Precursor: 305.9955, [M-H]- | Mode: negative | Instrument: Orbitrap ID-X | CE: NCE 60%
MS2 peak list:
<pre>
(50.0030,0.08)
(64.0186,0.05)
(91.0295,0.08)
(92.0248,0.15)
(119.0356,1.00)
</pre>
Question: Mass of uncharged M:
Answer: 307.0028
Question: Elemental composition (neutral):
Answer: C12H7Cl2N5O
Question: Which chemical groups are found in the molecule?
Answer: amide, benzene ring, aryl chloride
Question: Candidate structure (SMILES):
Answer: O=C(Nc1ccc(Cl)c(Cl)c1)c1ccc2nncn2n1
